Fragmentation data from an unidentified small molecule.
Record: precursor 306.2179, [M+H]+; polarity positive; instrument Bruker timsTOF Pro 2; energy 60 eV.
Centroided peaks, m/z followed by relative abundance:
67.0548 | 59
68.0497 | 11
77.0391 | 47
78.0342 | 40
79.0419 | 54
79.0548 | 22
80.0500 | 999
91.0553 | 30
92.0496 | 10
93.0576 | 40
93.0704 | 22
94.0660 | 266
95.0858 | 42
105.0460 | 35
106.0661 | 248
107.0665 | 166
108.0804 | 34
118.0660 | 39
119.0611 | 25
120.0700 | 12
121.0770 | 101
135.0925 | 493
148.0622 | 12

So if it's [M+H]+, the molecule itself is 306.2179 - 1.0073 = 305.2106 Da.
Accurate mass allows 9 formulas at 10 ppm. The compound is C17H27N3O2 (+1.0 ppm, 6 rings plus double bonds).
Assigned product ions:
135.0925 C8H11N2+, loss of C9H17NO2
121.0770 C7H9N2+, loss of C10H19NO2
106.0661 C7H8N+, loss of C10H20N2O2
94.0660 C6H8N+, loss of C11H20N2O2
80.0500 C5H6N+, loss of C12H22N2O2
79.0419 C5H5N+, loss of C12H23N2O2
67.0548 C5H7+, loss of C12H21N3O2
Likely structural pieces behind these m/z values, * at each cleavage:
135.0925 *N(C)C(C)c1ccncc1
106.0661 *C(C)c1ccncc1
94.0660 *C(*)c1ccncc1
80.0500 *c1ccncc1
This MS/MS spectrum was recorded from N(C(=O)N(C)C(C)c1ccncc1)C1CC(C)(OC)C1(C)C, which has the formula C17H27N3O2.
